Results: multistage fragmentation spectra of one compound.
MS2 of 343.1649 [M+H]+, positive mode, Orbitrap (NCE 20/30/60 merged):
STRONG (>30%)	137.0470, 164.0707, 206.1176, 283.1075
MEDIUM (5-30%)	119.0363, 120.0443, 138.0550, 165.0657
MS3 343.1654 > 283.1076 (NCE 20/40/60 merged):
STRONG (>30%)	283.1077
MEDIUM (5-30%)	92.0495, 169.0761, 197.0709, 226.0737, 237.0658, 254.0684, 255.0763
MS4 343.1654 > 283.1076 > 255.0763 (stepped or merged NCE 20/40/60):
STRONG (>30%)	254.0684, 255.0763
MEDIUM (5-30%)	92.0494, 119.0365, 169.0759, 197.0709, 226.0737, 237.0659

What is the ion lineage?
C19H23N2O4+ -(C3H8O)-> C16H15N2O3+ -(C2H4)-> C14H11N2O3+
FORMULA: C19H22N2O4
SMILES: CCOc1cc(C=NNc2ccccc2C(=O)O)ccc1OC(C)C
NAME: 2-((2E)-2-((3-ethoxy-4-propan-2-yloxyphenyl)methylidene)hydrazinyl)benzoic acid
